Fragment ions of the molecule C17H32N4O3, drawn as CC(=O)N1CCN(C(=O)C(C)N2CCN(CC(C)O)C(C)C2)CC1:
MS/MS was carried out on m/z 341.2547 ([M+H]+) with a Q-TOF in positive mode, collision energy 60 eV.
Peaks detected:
strong (>30%): 125.108 [C7H13N2+] 170.142 [C9H18N2O+]
medium (5-30%): 84.081 [C5H10N+] 98.097 [C6H12N+] 111.092 [C6H11N2+] 128.107 [C7H14NO+] 185.165 [C10H21N2O+]
weak (<5%): 82.065 [C5H8N+] 96.081 [C6H10N+] 97.076 [C5H9N2+] 100.076 [C5H10NO+] 156.126 [C8H16N2O+]
Collision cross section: 174.2
